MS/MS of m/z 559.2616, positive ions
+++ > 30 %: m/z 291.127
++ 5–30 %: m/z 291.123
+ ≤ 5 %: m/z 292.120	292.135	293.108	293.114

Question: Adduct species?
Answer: [2M+Na]+
Question: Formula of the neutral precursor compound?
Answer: C12H20N4OS
Question: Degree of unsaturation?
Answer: 5
Question: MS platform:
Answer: Bruker timsTOF Pro 2
Question: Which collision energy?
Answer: 20 eV
Question: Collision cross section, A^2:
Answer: 237.1
